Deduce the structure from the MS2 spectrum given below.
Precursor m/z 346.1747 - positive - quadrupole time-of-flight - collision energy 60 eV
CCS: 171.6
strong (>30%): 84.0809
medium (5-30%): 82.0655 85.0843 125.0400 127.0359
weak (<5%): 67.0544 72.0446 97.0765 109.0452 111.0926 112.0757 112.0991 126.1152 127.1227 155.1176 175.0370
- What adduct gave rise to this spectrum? [M+H]+
- What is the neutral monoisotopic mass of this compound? 345.1664
- Which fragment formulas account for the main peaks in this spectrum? 127.0359 C7H5F2+; 125.0400 C7H6FO+; 84.0809 C5H10N+
- Which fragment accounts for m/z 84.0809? C5H10N+
- Empirical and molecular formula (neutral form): C16H22F3N3O2
- Anyone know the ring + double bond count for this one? 6
- Which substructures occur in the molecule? tertiary amine; urea; benzene ring; piperidine; aryl fluoride
- Report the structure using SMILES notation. CN(C)C1CCCN(C(=O)NCc2c(F)cccc2OC(F)F)C1
